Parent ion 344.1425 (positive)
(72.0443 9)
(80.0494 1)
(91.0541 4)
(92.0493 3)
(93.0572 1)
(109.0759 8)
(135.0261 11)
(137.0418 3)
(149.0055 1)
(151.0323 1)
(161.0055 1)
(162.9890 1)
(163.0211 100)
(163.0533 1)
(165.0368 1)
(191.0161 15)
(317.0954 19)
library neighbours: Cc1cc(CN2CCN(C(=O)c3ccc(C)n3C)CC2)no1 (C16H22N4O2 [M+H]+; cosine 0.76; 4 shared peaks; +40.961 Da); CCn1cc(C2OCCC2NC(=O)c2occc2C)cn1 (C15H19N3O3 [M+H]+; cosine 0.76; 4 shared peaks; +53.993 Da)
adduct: [M+H]+
formula: C18H21N3O2S
fragments: 191.0161 C10H7O2S+, 163.0211 C9H7OS+, 135.0261 C8H7S+
groups: amide, pyridine, thiophene
name: N2,N2-DIMETHYL-N5-[(PYRIDIN-4-YL)METHYL]-4,5,6,7-TETRAHYDRO-1-BENZOTHIOPHENE-2,5-DICARBOXAMIDE
smiles: CN(C)C(=O)c1cc2c(s1)CCC(C(=O)NCc1ccncc1)C2
instrument: Orbitrap ID-X
collision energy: NCE 60%
